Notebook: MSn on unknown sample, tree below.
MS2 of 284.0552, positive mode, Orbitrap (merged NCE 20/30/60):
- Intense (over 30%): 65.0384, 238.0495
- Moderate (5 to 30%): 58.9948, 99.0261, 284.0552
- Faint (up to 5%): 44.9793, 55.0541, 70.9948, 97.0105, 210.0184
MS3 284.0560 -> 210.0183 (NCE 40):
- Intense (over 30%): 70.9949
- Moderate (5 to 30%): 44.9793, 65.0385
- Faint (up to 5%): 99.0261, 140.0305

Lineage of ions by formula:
C13H12F2NO2S+ -(C3H6O2)-> C10H6F2NS+
Adduct: [M+H]+
Formula: C13H11F2NO2S
Smiles: CC(C)(C(=O)O)c1csc(-c2cc(F)ccc2F)n1
